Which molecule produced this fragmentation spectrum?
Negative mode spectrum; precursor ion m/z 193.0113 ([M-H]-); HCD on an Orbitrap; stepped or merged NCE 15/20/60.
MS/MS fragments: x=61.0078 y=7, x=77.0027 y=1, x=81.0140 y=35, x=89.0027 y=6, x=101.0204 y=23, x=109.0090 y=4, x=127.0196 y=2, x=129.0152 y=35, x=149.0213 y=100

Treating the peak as [M-H]- leaves a neutral of 193.0113 + 1.0073 = 194.0186 Da.
At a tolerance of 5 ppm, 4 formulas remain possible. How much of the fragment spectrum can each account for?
C13H6S -2.3 ppm, 3%
C7H5F3O3 -2.6 ppm, 97%
C10H4F2O2 +3.3 ppm, 52%
Going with C7H5F3O3 here - most fragments fit it, -2.6 ppm off, RDBE 4.
Breaking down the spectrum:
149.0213 C6H4F3O-, loss of carbon dioxide (CO2)
129.0152 C6H3F2O-, loss of CHFO2
109.0090 C6H2FO-, loss of CH2F2O2
101.0204 C5H3F2-, loss of C2HFO3
89.0027 C6HO-, loss of CH3F3O2
61.0078 C5H-, loss of C2H3F3O3
Note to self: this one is c1(CC(=O)O)cc(C(F)(F)F)co1, C7H5F3O3.
